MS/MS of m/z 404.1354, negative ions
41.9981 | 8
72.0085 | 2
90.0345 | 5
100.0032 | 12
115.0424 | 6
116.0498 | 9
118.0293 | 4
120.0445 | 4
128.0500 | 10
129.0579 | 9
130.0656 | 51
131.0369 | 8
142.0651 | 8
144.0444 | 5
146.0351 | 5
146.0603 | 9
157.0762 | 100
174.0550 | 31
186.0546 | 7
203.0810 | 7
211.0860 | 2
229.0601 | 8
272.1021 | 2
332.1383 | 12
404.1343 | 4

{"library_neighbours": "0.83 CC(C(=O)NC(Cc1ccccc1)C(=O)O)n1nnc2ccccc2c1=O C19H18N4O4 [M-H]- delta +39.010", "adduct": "[M-H]-", "neutral_mass": "405.1437", "candidate_formulas": "C20H23NO8 (+0.8 ppm), C18H25F2NO5S (+1.3 ppm), C21H19N5O4 (-2.5 ppm), C21H25ClFN3S (-3.7 ppm), C14H32NO6PS2 (+4.5 ppm); 68 CHNOPSFCl formulas within 5 ppm", "formula": "C21H19N5O4", "precursor_ion": "C21H18N5O4-", "diagnostic_ions": "41.9981 = cyanate", "groups": "carboxylic acid; amide; benzene ring; indole", "smiles": "C(=O)(O)C(Cc1c[nH]c2ccccc12)NC(=O)C(C)n1nnc2ccccc2c1=O", "instrument": "Orbitrap ID-X, MSn scans merged into one pseudo-MS2", "collision_energy": "merged NCE 20/30/40/60"}
